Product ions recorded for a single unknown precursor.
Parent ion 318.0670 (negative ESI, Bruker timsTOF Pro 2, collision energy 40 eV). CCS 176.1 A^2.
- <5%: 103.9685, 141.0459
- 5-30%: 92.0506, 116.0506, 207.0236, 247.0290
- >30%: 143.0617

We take [M-H]-, so the intact neutral weighs 318.0670 + 1.0073 = 319.0743 Da.
Got 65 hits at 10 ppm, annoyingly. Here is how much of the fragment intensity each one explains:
C13H19ClNO4P +0.8 ppm, 100%
C13H13N5O3S +1.1 ppm, 100%
C11H15FN3O5P +2.9 ppm, 100%
Parsimony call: C13H13N5O3S (+1.1 ppm, RDBE 10) beats C13H19ClNO4P, which covers the fragments equally but needs more heteroatom kinds.
Subformula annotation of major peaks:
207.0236 C9H7N2O2S-, loss of C4H5N3O
143.0617 C9H7N2-, loss of C4H5N3O3S
Verdict: CCc1nc(NS(=O)(=O)c2cnn(-c3ccccc3)c2)no1 (formula C13H13N5O3S).
